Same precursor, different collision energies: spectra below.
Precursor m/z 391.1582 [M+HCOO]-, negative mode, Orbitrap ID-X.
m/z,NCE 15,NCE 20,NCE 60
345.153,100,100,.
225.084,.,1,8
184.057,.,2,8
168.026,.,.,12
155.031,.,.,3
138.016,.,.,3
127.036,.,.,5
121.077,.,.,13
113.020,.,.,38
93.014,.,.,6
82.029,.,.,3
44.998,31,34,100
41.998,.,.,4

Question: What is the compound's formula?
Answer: C18H20F2N4O
Question: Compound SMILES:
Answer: O=C(CN1CCn2nc(C3CC3)cc2C1)NCc1cc(F)cc(F)c1
